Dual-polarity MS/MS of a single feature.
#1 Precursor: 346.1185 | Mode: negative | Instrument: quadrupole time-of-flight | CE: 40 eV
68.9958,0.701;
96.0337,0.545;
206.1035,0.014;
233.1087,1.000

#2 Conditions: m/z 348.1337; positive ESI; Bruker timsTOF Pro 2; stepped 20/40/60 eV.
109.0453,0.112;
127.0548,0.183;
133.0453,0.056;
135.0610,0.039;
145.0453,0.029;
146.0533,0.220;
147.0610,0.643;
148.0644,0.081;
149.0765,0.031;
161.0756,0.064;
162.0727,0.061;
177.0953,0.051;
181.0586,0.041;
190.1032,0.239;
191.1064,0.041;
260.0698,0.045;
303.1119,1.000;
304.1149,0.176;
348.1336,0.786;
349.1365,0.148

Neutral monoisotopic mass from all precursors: 347.1258 from 346.1185 as [M-H]-, 347.1264 from 348.1337 as [M+H]+.
Formula: C15H17F4N3O2
Fragments: from the [M+H]+ precursor, 303.1119 C14H15F4N2O+, 190.1032 C12H13FN+, 147.0610 C10H8F+, 127.0548 C10H7+, 109.0453 C7H6F+
Smiles: NC(=O)CN1CCC(c2ccc(F)cc2)C(NC(=O)C(F)(F)F)C1
